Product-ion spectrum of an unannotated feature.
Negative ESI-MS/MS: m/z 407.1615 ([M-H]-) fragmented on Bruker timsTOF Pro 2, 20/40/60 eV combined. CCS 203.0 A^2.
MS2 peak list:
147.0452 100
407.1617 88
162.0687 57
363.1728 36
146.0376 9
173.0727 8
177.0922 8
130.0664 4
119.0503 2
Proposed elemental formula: C23H24N2O5. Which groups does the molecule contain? carboxylic acid, amide, methoxy, benzene ring, indole. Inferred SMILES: c1cccc2c1c(C(=O)N1CCc3cc(OC)c(OC)cc3C1CC(=O)O)cn2C. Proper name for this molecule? 2-[6,7-dimethoxy-2-(1-methyl-1H-indole-3-carbonyl)-1,2,3,4-tetrahydroisoquinolin-1-yl]acetic acid.
